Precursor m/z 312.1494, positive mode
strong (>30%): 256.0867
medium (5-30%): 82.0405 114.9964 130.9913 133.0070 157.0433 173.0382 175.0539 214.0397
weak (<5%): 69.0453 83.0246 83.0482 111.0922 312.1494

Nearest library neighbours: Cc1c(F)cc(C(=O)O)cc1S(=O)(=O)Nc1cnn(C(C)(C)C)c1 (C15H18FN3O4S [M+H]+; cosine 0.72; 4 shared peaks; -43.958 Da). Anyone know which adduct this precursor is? [M+H]+. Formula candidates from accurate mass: C14H27Cl2NO2 (+0.8 ppm), C13H21N5O2S (+1.7 ppm), C8H22ClN9S (+4.4 ppm); 30 CHNOPSFCl formulas within 10 ppm. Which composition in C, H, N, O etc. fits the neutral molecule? C13H21N5O2S. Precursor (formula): C13H22N5O2S+. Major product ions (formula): 256.0867 C9H14N5O2S+, 175.0539 C6H11N2O2S+, 114.9964 C3H3N2OS+. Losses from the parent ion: C4H8 (butene) to 256.0867. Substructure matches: sulfonamide, pyrazole. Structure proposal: CC(C)n1cc(S(=O)(=O)Nc2cnn(C(C)(C)C)c2)cn1. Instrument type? Bruker timsTOF Pro 2. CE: 20/40/60 eV combined. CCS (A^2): 181.2.
